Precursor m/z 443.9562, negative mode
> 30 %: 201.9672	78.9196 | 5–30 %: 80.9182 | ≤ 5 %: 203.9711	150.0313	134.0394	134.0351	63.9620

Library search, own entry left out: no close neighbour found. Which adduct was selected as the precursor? [M-H]-. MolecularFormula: C16H13BrFNO6S. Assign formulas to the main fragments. 201.9672 C7H6BrFN-; 150.0313 C8H6O3-; 78.9196 Br-. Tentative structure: CN(c1ccc(Br)cc1F)S(=O)(=O)c1cc2c(c(C(=O)O)c1)OCCO2. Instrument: Bruker timsTOF Pro 2. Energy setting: 60 eV. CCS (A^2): 190.8.
